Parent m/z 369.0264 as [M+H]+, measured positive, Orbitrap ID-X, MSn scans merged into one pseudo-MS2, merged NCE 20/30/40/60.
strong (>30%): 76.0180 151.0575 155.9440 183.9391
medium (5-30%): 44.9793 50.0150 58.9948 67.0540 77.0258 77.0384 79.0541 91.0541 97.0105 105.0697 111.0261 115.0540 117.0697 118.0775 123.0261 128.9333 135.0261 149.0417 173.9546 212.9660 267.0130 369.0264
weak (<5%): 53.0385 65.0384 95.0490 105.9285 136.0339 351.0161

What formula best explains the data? C15H17BrN2O2S
Elucidated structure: OCCC(CCNC(=O)c1cncc(Br)c1)c1cccs1
